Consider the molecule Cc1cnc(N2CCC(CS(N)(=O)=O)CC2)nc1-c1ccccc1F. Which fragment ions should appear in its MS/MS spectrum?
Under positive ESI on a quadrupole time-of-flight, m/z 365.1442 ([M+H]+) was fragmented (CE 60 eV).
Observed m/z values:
major at m/z 216.093.
moderate at m/z 230.109 187.067 242.109 228.094 188.075 135.061 202.085 133.045 244.125 256.125 204.094.
